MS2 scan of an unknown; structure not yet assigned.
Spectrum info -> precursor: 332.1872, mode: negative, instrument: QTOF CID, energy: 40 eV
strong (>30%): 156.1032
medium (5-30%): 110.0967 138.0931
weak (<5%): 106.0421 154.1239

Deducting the [M-H]- adduct from the precursor gives 332.1872 + 1.0073 = 333.1945 Da.
Mass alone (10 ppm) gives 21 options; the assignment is C19H27NO4, error +1.4 ppm, RDBE 7.
Fragment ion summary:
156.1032 C8H14NO2-, loss of C11H12O2
138.0931 C8H12NO-, loss of C11H14O3
110.0967 C7H12N-, loss of C12H14O4
Rough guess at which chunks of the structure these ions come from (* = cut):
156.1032 *N1CCCCC1CCC(=O)O
110.0967 *CCC1CCCCN1*
Note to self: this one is COc1ccc(CCCC(=O)N2CCCCC2CCC(=O)O)cc1, C19H27NO4.
